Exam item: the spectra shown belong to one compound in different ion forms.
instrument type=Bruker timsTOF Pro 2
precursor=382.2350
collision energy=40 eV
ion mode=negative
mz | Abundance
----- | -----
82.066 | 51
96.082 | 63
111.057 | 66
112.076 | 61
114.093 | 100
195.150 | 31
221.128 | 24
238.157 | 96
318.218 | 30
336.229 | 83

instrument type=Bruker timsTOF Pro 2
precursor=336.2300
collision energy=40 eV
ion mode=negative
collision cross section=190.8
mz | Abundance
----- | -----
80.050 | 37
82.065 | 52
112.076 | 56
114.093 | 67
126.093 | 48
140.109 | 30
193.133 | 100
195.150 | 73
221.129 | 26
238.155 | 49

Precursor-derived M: 337.2368 from 382.2350 as [M+HCOO]-, 337.2373 from 336.2300 as [M-H]-.
formula: C18H31N3O3
fragments: from the [M+HCOO]- precursor, 336.229 C18H30N3O3-, 238.157 C12H20N3O2-, 114.093 C6H12NO-, 111.057 C5H7N2O-, 96.082 C6H10N-
name: N-(1-cyclohexanecarbonylpyrrolidin-3-yl)-2-(2-hydroxyethyl)pyrrolidine-1-carboxamide
smiles: C1CCCC(C(=O)N2CCC(NC(=O)N3CCCC3CCO)C2)C1
